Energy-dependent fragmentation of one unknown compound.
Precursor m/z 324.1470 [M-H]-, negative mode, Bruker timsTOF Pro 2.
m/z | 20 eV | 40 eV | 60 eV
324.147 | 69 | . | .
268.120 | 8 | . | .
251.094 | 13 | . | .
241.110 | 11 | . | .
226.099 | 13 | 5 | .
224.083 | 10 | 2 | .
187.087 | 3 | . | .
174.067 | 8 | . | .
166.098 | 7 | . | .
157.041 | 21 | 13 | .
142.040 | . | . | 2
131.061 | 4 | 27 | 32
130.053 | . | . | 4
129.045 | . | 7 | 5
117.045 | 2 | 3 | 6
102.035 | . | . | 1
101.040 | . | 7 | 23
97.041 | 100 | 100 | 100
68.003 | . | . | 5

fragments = 226.099 C13H12N3O-; 157.041 C9H5N2O-; 131.061 C8H7N2-; 97.041 C4H5N2O-
formula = C17H19N5O2
smiles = CCc1nc(C2CCCN2C(=O)Cc2n[nH]c3ccccc23)no1
